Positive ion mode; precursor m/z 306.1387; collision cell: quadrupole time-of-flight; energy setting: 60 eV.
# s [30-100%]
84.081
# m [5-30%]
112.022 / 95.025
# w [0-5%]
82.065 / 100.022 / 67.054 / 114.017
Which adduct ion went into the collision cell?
[M+H]+
What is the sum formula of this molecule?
C14H19N5OS
Elucidated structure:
O=C(NCCc1nccs1)c1ccn(C2CCCNC2)n1
Compound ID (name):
1-(piperidin-3-yl)-N-[2-(1,3-thiazol-2-yl)ethyl]-1H-pyrazole-3-carboxamide
